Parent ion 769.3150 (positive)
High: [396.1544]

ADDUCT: [2M+Na]+
FORMULA: C19H23N3O5
INSTRUMENT: Bruker timsTOF Pro 2
COLLISION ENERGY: 40 eV
CCS: 262.9
